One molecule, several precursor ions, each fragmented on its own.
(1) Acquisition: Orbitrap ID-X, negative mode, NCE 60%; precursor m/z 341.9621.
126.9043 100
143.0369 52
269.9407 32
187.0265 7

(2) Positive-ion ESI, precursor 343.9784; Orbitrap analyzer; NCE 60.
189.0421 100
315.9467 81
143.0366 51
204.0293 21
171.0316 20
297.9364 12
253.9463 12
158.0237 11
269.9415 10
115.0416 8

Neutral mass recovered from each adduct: 342.9694 from 341.9621 as [M-H]-, 342.9711 from 343.9784 as [M+H]+.
- What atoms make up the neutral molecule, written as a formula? C12H10INO3
- Assign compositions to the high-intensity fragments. from the [M+H]+ precursor, 315.9467 C10H7INO3+; 297.9364 C10H5INO2+; 189.0421 C10H7NO3+; 171.0316 C10H5NO2+; 143.0366 C9H5NO+
- Annotation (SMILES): CCOC(=O)c1c[nH]c2c(I)cccc2c1=O
